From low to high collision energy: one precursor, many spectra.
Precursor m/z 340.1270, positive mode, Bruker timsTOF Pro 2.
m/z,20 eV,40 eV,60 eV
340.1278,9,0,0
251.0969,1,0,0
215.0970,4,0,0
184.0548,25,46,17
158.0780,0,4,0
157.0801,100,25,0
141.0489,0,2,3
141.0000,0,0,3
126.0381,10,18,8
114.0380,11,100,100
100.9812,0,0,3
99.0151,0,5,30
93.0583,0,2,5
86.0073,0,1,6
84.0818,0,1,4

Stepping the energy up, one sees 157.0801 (C7H13N2S+) lose its lead to 114.0380 (C5H8NS+).
Q: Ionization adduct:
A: [M+H]+
Q: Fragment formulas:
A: 184.0548 C7H10N3OS+, 157.0801 C7H13N2S+, 126.0381 C6H8NS+, 114.0380 C5H8NS+, 99.0151 C4H5NS+
Q: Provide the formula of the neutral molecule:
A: C14H21N5OS2
Q: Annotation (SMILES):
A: CCCCc1nnc(NC(=O)N(C)Cc2cnc(CC)s2)s1
